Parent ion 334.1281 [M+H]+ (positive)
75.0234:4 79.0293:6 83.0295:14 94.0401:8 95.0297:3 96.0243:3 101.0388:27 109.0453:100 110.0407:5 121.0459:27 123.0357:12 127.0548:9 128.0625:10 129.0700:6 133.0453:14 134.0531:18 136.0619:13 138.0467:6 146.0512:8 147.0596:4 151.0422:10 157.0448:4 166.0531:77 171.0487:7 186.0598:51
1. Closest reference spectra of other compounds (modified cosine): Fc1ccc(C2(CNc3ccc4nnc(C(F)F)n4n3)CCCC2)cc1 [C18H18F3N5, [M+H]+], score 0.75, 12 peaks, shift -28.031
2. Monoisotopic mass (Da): 333.1201
3. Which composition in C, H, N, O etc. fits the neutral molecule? C16H14F3N5
4. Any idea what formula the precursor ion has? C16H15F3N5+
5. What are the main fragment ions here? 186.0598 C6H6F2N5+, 166.0531 C6H5FN5+, 151.0422 C6H4FN4+, 136.0619 C5H6N5+, 133.0453 C9H6F+, 121.0459 C8H6F+, 109.0453 C7H6F+, 101.0388 C8H5+
6. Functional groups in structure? benzene ring; aryl fluoride
7. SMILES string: Fc1cccc(C2(CNc3ccc4nnc(C(F)F)n4n3)CC2)c1
8. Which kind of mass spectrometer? Bruker timsTOF Pro 2
9. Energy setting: 60 eV
10. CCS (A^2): 173.3
